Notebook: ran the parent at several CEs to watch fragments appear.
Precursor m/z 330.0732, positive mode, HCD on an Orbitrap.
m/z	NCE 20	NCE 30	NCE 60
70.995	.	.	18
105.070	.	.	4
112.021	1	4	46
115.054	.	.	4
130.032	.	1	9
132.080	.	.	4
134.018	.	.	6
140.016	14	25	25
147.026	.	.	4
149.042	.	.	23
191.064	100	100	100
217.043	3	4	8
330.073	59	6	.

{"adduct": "[M+H]+", "fragments": "191.064 C10H11N2S+; 140.016 C6H6NOS+; 112.021 C5H6NS+", "formula": "C16H15N3OS2", "smiles": "Cc1nc(CC(=O)Nc2nc(-c3ccccc3)c(C)s2)cs1", "name": "2-(2-METHYL-1,3-THIAZOL-4-YL)-N-(5-METHYL-4-PHENYL-1,3-THIAZOL-2-YL)ACETAMIDE"}
